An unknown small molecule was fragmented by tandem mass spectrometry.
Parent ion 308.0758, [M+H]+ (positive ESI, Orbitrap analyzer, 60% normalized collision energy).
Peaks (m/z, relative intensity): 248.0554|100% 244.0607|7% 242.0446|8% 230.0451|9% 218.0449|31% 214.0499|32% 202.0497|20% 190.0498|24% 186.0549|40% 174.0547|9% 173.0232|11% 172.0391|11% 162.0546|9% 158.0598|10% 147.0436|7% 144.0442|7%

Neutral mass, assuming [M+H]+: 308.0758 - 1.0073 = 307.0685 Da.
Considering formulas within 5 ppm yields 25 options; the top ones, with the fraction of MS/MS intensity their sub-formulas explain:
C8H14FN7OS2 0.0 ppm, 76%
C8H20ClFN3O2PS -0.4 ppm, 77%
C9H14ClN5O5 +0.6 ppm, 85%
C7H16ClF2N5O2S +1.3 ppm, 92%
C14H13NO7 -2.2 ppm, 98%
m/z 244.0607 cannot arise from C7H16ClF2N5O2S, but from C14H13NO7 it is readily C13H10NO4+.
C14H13NO7 is favoured by the fragmentation data (-2.2 ppm; RDBE 9).
Product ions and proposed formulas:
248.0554 C12H10NO5+, loss of C2H4O2
218.0449 C11H8NO4+, loss of C3H6O3
214.0499 C12H8NO3+, loss of C2H6O4
202.0497 C11H8NO3+, loss of C3H6O4
190.0498 C10H8NO3+, loss of C4H6O4
186.0549 C11H8NO2+, loss of C3H6O5
173.0232 C10H5O3+, loss of C4H9NO4
172.0391 C10H6NO2+, loss of C4H8O5
158.0598 C10H8NO+, loss of C4H6O6
Identify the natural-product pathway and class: Alkaloids > Tyrosine alkaloids
Organism(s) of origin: Hymenocallis littoralis, Lycoris sanguinea, Lycoris radiata and others
Verdict: Narciclasine, formula C14H13NO7, SMILES O=C1NC2C(=CC(O)C(O)C2O)c2cc3c(c(O)c21)OCO3.
